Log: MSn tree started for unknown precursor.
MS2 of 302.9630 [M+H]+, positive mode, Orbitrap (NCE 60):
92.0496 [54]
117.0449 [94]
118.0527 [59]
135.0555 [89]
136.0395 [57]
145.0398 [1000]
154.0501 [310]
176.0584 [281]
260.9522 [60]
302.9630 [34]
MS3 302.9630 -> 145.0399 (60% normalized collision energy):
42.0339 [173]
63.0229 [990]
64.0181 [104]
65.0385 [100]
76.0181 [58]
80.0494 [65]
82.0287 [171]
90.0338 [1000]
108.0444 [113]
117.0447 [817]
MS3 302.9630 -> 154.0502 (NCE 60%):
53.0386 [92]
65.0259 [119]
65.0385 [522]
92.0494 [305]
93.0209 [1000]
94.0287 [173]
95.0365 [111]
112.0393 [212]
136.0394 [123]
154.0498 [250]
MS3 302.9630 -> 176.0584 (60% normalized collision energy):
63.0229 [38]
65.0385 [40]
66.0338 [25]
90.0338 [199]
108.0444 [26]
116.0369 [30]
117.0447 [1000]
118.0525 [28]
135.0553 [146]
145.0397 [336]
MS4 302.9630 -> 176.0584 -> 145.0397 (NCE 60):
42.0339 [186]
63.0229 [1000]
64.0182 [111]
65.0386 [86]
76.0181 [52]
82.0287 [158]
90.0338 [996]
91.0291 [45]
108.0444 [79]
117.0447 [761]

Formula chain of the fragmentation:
C9H8IN2O2+ -(CH3IO)-> C8H5N2O+
C9H8IN2O2+ -(I)-> C9H8N2O2+ -(CH3O)-> C8H5N2O+
Q: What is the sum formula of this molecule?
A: C9H7IN2O2
Q: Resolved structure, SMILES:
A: n12cc(C(=O)OC)ccc1ncc2I
